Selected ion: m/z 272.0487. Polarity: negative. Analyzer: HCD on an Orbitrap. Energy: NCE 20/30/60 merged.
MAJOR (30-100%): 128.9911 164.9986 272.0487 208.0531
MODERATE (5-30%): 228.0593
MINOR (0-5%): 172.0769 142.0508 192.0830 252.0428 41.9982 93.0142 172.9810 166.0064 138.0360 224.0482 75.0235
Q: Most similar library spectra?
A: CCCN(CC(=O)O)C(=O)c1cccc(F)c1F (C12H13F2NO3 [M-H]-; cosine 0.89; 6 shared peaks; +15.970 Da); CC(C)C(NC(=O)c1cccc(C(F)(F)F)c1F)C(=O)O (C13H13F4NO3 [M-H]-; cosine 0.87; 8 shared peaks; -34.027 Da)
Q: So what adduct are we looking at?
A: [M-H]-
Q: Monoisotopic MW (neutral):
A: 273.0568
Q: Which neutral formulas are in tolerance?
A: C12H13ClFNO3 (-3.0 ppm), C7H16ClN3O4S (+3.6 ppm), C13H11N3O2S (-4.5 ppm); 16 CHNOPSFCl formulas within 5 ppm
Q: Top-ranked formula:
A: C12H13ClFNO3
Q: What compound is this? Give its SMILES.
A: CC(C)C(NC(=O)c1cc(Cl)ccc1F)C(=O)O
